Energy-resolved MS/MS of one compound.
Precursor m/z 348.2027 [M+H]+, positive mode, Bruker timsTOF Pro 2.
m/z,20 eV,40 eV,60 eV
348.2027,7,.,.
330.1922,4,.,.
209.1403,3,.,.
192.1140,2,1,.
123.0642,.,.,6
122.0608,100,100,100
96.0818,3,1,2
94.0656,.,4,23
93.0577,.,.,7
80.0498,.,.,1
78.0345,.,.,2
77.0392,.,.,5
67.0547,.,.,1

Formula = C17H25N5O3
Smiles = Cc1ccn(C)c1C(=O)NCC1CC(c2nn(C)c(=O)n2C)CC1O
